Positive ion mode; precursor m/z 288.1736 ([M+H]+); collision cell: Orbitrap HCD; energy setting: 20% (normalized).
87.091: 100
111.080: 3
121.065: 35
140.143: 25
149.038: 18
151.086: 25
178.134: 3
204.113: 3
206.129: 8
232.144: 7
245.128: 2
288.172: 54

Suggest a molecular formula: C13H25N3O2S. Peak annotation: 149.038 C4H9N2O2S+, 140.143 C9H18N+, 87.091 C4H11N2+. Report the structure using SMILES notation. N1CCN(S(=O)(=O)N2CCCCC2C2CCC2)CC1.
